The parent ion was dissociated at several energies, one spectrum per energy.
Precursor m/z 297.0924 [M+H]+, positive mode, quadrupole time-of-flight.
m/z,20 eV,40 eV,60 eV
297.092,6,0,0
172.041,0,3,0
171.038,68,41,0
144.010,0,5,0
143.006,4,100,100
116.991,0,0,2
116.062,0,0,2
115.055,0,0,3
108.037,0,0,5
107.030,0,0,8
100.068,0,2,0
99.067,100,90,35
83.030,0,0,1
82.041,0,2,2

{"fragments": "171.038 C9H9ClF+; 99.067 C3H7N4+", "formula": "C13H14ClFN4O", "smiles": "C(=O)(Nc1n[nH]c(C)n1)C(C)(C)c1ccc(Cl)cc1F"}
